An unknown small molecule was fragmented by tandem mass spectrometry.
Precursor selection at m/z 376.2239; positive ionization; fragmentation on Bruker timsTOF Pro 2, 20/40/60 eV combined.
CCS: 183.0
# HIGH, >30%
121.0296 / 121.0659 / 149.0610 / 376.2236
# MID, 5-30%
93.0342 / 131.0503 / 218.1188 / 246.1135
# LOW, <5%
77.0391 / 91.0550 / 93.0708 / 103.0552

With [M+H]+ as the ion type, we get M = 376.2239 - 1.0073 = 375.2166.
10 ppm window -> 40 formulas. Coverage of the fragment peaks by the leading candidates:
C20H29N3O4 +2.2 ppm, 100%
C18H26FN7O -4.4 ppm, 100%
C16H25N9O2 +9.3 ppm, 100%
Fragments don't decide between C20H29N3O4 and C16H25N9O2 here. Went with C20H29N3O4 (+2.2 ppm, RDBE 8).
Key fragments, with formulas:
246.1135 C14H16NO3+, loss of C6H14N2O
218.1188 C13H16NO2+, loss of C7H14N2O2
149.0610 C9H9O2+, loss of C11H21N3O2
131.0503 C9H7O+, loss of C11H23N3O3
121.0659 C8H9O+, loss of C12H21N3O3
121.0296 C7H5O2+, loss of C13H25N3O2
103.0552 C8H7+, loss of C12H23N3O4
93.0708 C7H9+, loss of C13H21N3O4
93.0342 C6H5O+, loss of C14H25N3O3
Output: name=1-(2-ethoxybenzoyl)-N-[(4-methylmorpholin-2-yl)methyl]pyrrolidine-2-carboxamide; formula=C20H29N3O4; smiles=c1(OCC)ccccc1C(=O)N1CCCC1C(=O)NCC1CN(C)CCO1
